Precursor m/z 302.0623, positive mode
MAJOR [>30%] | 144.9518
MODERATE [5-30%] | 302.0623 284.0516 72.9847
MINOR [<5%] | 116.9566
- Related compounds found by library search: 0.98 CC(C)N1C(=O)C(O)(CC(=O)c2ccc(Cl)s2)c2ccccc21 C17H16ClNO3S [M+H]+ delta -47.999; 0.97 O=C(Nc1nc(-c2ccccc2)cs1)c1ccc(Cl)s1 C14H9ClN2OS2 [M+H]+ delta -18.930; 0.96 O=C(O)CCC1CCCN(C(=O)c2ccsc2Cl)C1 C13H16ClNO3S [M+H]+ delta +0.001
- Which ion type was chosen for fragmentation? [M+H]+
- Neutral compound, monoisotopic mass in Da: 301.0539
- Formula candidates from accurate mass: C12H8FN7S (+1.4 ppm), C13H16ClNO3S (+3.6 ppm), C8H16NO9P (-4.1 ppm), C11H9F6NO2 (+4.2 ppm); 52 CHNOPSFCl formulas within 10 ppm
- Formula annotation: C13H16ClNO3S
- Structure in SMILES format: O=C(O)CCC1CCCN(C(=O)c2ccc(Cl)s2)C1
- Instrument: Bruker timsTOF Pro 2
- CE: 20/40/60 eV combined
